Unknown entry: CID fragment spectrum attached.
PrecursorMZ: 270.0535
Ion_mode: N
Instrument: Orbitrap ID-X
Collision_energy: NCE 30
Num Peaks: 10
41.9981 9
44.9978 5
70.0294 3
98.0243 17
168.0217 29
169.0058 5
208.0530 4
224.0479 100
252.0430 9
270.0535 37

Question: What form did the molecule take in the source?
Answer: [M-H]-
Question: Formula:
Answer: C12H14ClNO4
Question: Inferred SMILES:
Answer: Cc1ccc(C(=O)NCC(C)(O)C(=O)O)cc1Cl
